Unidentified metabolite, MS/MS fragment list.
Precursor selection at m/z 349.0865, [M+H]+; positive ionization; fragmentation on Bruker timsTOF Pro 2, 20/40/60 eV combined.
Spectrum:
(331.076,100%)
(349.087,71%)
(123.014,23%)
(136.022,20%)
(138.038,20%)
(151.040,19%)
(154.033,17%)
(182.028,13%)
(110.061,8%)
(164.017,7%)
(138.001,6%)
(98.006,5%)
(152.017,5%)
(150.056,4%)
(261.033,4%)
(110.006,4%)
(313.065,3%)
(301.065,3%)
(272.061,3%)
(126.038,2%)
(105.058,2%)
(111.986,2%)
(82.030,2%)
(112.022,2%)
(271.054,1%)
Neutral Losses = H2O (water) to 331.076
Formula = C16H16N2O5S
Groups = carboxylic acid, amide, methoxy, benzene ring, thiazole
Smiles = COc1cc(NC(=O)c2cnc(C3CCCO3)s2)ccc1C(=O)O
